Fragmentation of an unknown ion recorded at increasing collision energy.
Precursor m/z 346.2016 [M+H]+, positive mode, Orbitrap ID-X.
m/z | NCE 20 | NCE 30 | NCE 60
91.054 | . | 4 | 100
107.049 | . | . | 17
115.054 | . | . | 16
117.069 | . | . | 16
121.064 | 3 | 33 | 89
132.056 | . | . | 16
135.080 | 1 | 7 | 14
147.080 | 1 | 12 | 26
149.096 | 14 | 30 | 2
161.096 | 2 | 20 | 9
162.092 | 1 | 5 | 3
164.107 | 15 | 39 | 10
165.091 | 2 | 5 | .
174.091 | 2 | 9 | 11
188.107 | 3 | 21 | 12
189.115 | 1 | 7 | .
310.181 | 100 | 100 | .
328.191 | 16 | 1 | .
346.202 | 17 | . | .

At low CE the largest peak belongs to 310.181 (C20H24NO2+); by high CE, 91.054 (C7H7+) is largest.
Q: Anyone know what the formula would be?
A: C20H27NO4
Q: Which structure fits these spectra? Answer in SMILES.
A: COc1ccc(C(O)C(C)NC(C)C(O)c2ccc(OC)cc2)cc1
Q: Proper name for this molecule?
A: 2-{[2-hydroxy-2-(4-methoxyphenyl)-1-methylethyl]amino}-1-(4-methoxyphenyl)-1-propanol
